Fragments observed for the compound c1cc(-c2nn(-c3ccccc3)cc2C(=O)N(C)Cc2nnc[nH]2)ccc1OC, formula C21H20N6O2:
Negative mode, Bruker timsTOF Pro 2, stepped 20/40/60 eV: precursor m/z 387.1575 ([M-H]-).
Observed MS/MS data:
116.051, 11
118.030, 5
143.062, 3 (C9H7N2-)
233.073, 7 (C15H9N2O-)
234.080, 45
249.104, 97 (C16H13N2O-)
306.125, 17 (C18H16N3O2-)
387.158, 100 (C21H19N6O2-)
